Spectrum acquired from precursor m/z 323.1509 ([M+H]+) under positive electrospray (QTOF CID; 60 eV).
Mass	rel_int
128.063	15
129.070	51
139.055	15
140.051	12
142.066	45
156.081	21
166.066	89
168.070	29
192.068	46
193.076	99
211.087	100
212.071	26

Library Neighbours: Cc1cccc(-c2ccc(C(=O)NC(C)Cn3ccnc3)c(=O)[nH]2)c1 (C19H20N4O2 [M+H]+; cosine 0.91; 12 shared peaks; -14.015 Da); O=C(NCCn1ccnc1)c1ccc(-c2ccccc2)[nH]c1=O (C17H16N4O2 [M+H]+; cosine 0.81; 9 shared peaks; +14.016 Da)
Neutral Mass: 322.1430
Candidate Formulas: C18H18N4O2 (+2.0 ppm), C15H24F2O3S (+6.8 ppm), C13H16F2N8 (-9.2 ppm); 39 CHNOPSFCl formulas within 10 ppm
Formula: C18H18N4O2
Precursor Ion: C18H19N4O2+
Smiles: c1nccn1CCNC(=O)c1ccc(-c2cccc(C)c2)[nH]c1=O
Name: N-[2-(1H-imidazol-1-yl)ethyl]-6-(3-methylphenyl)-2-oxo-1,2-dihydropyridine-3-carboxamide
